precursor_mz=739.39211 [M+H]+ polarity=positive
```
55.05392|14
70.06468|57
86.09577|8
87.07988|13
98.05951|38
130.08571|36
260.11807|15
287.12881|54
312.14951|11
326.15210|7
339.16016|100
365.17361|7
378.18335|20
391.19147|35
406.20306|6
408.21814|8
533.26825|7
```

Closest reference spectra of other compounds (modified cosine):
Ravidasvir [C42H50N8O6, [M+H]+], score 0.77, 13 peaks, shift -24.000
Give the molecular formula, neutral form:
C40H50N8O6
Annotated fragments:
391.19147 C26H23N4+; 339.16016 C22H19N4+; 287.12881 C18H15N4+; 130.08571 C6H12NO2+; 98.05951 C5H8NO+; 87.07988 C5H11O+; 70.06468 C4H8N+; 55.05392 C4H7+
Rings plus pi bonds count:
20
Class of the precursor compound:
Amino acids, peptides, and analogues
Record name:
Daclatasvir
Molecular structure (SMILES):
COC(=O)NC(C(=O)N1CCCC1c1ncc(-c2ccc(-c3ccc(-c4cnc(C5CCCN5C(=O)C(NC(=O)OC)C(C)C)[nH]4)cc3)cc2)[nH]1)C(C)C
MS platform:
Orbitrap ID-X
Energy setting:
NCE 60%
